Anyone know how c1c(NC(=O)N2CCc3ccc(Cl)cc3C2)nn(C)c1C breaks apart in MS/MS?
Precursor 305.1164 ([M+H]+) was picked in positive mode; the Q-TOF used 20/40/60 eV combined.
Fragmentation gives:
{103.0546, 38}, {110.0716, 94}, {115.0548, 47}, {116.0621, 50}, {117.0584, 57}
{132.0811, 83}, {133.0887, 87}, {138.0666, 999}, {139.0314, 149}, {151.0312, 43}
{168.0580, 804}, {176.0267, 26}, {194.0376, 21}, {305.1169, 530}
CCS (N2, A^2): 175.9
